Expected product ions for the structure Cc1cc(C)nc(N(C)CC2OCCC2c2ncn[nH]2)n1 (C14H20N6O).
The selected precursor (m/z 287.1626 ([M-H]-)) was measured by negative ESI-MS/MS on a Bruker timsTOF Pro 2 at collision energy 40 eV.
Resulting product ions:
1) 106.042 [2] [C5H4N3-]
2) 108.057 [2] [C5H6N3-]
3) 120.056 [27] [C6H6N3-]
4) 122.071 [4] [C6H8N3-]
5) 134.072 [2] [C7H8N3-]
6) 136.087 [100] [C7H10N3-]
7) 146.072 [2] [C8H8N3-]
8) 227.104 [8] [C11H11N6-]
Ion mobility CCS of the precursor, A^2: 176.3
